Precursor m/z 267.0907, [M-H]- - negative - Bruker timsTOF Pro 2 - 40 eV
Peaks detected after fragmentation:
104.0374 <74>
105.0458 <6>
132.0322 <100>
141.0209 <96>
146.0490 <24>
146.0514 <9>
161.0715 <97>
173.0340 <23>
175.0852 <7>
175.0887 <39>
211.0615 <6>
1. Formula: C13H17ClN2O2
2. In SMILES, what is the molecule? CCCC(=O)Nc1ccc(Cl)c(NC(=O)CC)c1
